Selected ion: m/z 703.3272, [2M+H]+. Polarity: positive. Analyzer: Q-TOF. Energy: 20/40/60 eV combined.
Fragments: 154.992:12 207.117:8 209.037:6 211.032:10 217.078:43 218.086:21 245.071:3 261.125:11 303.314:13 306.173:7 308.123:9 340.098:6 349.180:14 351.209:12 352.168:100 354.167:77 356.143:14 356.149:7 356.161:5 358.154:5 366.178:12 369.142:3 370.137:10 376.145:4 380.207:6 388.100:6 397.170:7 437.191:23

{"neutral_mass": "351.1601", "precursor_ion": "C38H53Cl2N2O6+", "fragments": "352.168 C19H27ClNO3+, 209.037 C11H10ClO2+", "formula": "C19H26ClNO3", "rdbe": "7", "groups": "amide, alcohol, benzene ring, pyrrolidine, aryl chloride", "smiles": "CCCC1(CO)CCN(C(=O)c2ccc(OC3CCC3)cc2Cl)C1"}
